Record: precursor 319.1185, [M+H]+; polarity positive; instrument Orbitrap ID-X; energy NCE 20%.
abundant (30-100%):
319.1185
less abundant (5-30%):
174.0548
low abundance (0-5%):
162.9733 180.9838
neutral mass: 318.1117
candidate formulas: C15H18ClF3N2 (+0.5 ppm), C18H14N4O2 (-1.4 ppm), C11H19F4N2O2P (-2.5 ppm), C11H14N10S (-3.6 ppm), C8H23N4O5PS (-4.6 ppm); 32 CHNOPSFCl formulas within 5 ppm
formula: C18H14N4O2
fragments: 174.0548 C10H8NO2+
smiles: O=C1c2ccccc2C(=O)N1CCn1ccc(-c2cccnc2)n1
